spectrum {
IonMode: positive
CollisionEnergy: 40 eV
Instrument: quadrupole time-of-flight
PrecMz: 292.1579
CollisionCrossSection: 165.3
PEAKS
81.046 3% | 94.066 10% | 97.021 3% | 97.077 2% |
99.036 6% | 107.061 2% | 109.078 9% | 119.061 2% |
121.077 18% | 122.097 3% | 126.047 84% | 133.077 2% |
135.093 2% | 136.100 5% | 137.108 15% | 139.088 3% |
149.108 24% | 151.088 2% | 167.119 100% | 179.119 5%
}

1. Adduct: [M+H]+
2. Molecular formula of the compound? C14H18FN5O
3. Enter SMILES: CCn1cc(C2OCCC2CNc2ncc(F)cn2)cn1
